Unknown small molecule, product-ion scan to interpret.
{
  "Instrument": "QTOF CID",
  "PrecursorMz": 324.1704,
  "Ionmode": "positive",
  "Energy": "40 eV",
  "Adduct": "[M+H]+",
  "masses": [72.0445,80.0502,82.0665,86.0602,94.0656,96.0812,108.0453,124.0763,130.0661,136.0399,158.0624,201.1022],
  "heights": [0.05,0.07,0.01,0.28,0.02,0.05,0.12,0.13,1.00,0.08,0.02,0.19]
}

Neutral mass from [M+H]+: 324.1704 - 1.0073 = 323.1631 Da.
Mass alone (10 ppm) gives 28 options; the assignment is C19H21N3O2, error -0.8 ppm, RDBE 11.
Product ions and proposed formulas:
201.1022 C12H13N2O+, loss of C7H9NO
130.0661 C9H8N+, loss of C10H14N2O2; indolylmethyl (quinolinium)
124.0763 C7H10NO+, loss of C12H12N2O
108.0453 C6H6NO+, loss of C13H16N2O
96.0812 C6H10N+, loss of C13H12N2O2
86.0602 C4H8NO+, loss of C15H14N2O
80.0502 C5H6N+, loss of C14H16N2O2
Annotated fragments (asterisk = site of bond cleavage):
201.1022 *CCN(*)C(=O)Cc1c[nH]c2ccccc12
130.0661 *Cc1c[nH]c2ccccc12
124.0763 *OCC(*)c1cccn1C
96.0812 *C(*)c1cccn1C
Taken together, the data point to Cn1cccc1C1COCCN1C(=O)Cc1c[nH]c2ccccc12 (C19H21N3O2).
